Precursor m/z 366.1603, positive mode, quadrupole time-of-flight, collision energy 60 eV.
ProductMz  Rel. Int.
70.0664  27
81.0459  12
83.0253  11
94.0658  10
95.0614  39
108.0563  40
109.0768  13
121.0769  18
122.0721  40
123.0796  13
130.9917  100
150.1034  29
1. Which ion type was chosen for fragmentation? [M+H]+
2. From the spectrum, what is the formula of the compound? C16H23N5O3S
3. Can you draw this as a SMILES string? Cn1cc(C2CCCN2S(=O)(=O)c2cnn(C3CCOCC3)c2)cn1
4. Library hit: 1-methyl-4-(1-{[1-(oxan-4-yl)-1H-pyrazol-4-yl]sulfonyl}pyrrolidin-2-yl)-1H-pyrazole
